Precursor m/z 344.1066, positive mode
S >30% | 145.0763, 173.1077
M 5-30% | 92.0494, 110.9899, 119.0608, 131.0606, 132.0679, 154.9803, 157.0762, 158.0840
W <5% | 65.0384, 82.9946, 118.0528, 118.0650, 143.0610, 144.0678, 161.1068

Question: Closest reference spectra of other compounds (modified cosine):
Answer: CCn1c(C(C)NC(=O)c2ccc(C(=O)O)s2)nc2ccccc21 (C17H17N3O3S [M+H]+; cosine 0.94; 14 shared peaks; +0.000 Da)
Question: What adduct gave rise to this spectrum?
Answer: [M+H]+
Question: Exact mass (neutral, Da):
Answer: 343.0991
Question: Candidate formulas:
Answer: C17H17N3O3S (+0.8 ppm), C12H20F3N3OS2 (-1.9 ppm), C11H20Cl2FN5O2 (+4.4 ppm), C11H19F2N3O5S (-5.9 ppm); 76 CHNOPSFCl formulas within 10 ppm
Question: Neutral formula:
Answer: C17H17N3O3S
Question: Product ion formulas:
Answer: 173.1077 C11H13N2+; 158.0840 C10H10N2+; 145.0763 C9H9N2+
Question: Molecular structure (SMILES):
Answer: C(C)n1c(CCNC(=O)c2ccc(C(=O)O)s2)nc2ccccc21
Question: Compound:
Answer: 5-{[2-(1-ethyl-1H-1,3-benzodiazol-2-yl)ethyl]carbamoyl}thiophene-2-carboxylic acid
Question: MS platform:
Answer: Bruker timsTOF Pro 2
Question: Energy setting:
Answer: 60 eV
Question: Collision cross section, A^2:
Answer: 183.7
